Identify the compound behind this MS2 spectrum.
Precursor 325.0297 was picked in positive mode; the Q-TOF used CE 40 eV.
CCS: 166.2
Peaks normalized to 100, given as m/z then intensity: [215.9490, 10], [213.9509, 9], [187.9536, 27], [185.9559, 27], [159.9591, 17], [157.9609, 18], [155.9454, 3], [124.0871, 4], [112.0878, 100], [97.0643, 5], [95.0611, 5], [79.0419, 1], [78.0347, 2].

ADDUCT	[M+H]+
NEUTRAL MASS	324.0222
PRECURSOR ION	C12H14BrN4O2+
FRAGMENTS	213.9509 C7H5BrNO2+; 185.9559 C6H5BrNO+; 157.9609 C5H5BrN+; 112.0878 C5H10N3+; 95.0611 C5H7N2+
FORMULA	C12H13BrN4O2
RDBE	8
GROUPS	amide, pyridine, pyrazole, aryl bromide
SMILES	Cc1cc(NC(=O)Cn2cc(Br)ccc2=O)n(C)n1
